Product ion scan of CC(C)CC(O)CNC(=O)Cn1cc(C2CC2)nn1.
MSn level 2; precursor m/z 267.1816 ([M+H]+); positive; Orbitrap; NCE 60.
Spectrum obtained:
S [> 30 %]: m/z 55.054 [C4H7+], 67.054 [C5H7+], 126.066
M [5–30 %]: m/z 41.038 [C3H5+], 42.034 [C2H4N+], 65.038 [C5H5+], 66.033 [C4H4N+], 69.044, 70.065 [C4H8N+], 79.054 [C6H7+], 81.069 [C6H9+], 83.085 [C6H11+], 94.065 [C6H8N+], 110.071 [C5H8N3+], 112.075 [C6H10NO+], 113.107
W [≤ 5 %]: m/z 60.044 [C2H6NO+], 68.049 [C4H6N+], 95.060
